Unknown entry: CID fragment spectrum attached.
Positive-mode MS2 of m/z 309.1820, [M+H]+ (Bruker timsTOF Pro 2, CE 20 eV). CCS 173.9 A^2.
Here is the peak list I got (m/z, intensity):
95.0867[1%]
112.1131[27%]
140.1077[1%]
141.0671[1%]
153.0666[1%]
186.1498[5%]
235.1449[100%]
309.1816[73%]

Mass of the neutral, [M+H]+ basis: 309.1820 - 1.0073 = 308.1747 Da
Within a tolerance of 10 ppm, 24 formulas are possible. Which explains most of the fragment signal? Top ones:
C9H24N8O2S +1.4 ppm, 99%
C16H24N2O4 +3.6 ppm, 100%
C14H21FN6O -4.4 ppm, 99%
Rather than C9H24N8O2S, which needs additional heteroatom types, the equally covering C16H24N2O4 is selected (+3.6 ppm, RDBE 6).
MS2 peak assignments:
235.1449 C13H19N2O2+, loss of C3H6O2 (methyl acetate or propionic acid)
186.1498 C10H20NO2+, loss of C6H5NO2
112.1131 C7H14N+, loss of C9H11NO4
Answer: ethyl 1-[2-(5-methyl-1,2-oxazol-3-yl)acetyl]-3-(propan-2-yl)pyrrolidine-3-carboxylate; C16H24N2O4; CCOC(=O)C1(C(C)C)CCN(C(=O)Cc2cc(C)on2)C1
Stereo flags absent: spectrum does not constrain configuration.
